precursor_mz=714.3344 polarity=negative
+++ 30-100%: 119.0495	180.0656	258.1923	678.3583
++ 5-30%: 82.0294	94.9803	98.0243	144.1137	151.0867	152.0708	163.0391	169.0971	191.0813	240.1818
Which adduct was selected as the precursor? [M+Cl]-. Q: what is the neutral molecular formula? C30H49N9O9. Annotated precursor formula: C30H49ClN9O9-. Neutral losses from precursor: ClH (hydrogen chloride) to 678.3583. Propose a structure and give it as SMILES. CC(C)C(NC(=O)C(CC(=O)O)NC(=O)C(CCCCN)NC(=O)C(N)CCCN=C(N)N)C(=O)NC(Cc1ccc(O)cc1)C(=O)O. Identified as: Thymopentin. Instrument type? Orbitrap ID-X. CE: NCE 15/20/60 merged.
